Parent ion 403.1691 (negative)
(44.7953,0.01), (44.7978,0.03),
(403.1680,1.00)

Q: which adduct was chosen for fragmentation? [M-H]-. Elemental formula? C21H28N2O4S. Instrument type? Orbitrap ID-X. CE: NCE 20.
